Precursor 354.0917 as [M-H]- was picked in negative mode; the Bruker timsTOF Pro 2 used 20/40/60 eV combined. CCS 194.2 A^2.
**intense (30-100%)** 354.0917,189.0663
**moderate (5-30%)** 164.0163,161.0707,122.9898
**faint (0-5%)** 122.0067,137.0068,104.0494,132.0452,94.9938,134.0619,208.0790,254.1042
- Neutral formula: C18H17N3O3S
- Structure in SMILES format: c1c(C(=O)NCc2cccc(C(=O)NC)c2)coc1-c1csc(C)n1
